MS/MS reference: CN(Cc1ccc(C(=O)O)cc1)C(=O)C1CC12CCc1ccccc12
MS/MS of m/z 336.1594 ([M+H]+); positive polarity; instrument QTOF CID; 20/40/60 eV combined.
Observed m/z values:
**tall (> 30 %)** 336.160 [C21H22NO3+], 135.045 [C8H7O2+], 107.050 [C7H7O+], 201.115 [C13H15NO+]
**medium (5–30 %)** 143.086 [C11H11+], 128.062 [C10H8+], 170.073 [C12H10O+], 129.069 [C10H9+], 77.039 [C6H5+], 171.080 [C12H11O+], 141.070 [C11H9+], 153.070 [C12H9+]
